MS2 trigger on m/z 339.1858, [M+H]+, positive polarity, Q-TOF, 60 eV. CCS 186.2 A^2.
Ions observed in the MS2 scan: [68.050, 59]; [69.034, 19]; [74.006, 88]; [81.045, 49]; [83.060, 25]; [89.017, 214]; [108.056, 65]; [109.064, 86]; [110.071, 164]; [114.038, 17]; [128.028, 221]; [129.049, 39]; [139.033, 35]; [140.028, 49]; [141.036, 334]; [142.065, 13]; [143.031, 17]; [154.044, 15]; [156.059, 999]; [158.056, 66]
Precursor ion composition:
C16H27N4O2S+
Exercise: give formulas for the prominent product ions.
156.059 C6H10N3S+, 128.028 C4H6N3S+, 109.064 C7H9O+
To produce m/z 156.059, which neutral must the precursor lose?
C10H17NO2
Which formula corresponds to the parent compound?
C16H26N4O2S
Sum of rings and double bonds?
6
Detected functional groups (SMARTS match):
amide; thioether
What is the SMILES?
CSc1nnc(CCCNC(=O)C2(C)COC2)n1C1CCCC1
